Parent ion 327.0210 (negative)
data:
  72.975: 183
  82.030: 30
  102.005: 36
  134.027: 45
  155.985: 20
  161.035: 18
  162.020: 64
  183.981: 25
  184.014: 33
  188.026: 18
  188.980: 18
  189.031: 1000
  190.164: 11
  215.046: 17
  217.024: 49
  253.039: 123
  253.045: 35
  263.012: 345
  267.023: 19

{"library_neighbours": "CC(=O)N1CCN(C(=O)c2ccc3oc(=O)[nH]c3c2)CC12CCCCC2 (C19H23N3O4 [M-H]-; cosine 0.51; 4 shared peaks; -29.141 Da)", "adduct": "[M-H]-", "formula": "C13H13ClN2O4S", "precursor_ion": "C13H12ClN2O4S-", "name": "N-(7-chloro-2,3-dihydro-1,4-benzodioxin-6-yl)-2-(4-oxo-1,3-thiazolidin-3-yl)acetamide", "smiles": "O=C(CN1CSCC1=O)Nc1cc2c(cc1Cl)OCCO2", "instrument": "Bruker timsTOF Pro 2", "collision_energy": "40 eV", "ccs": "173.9"}
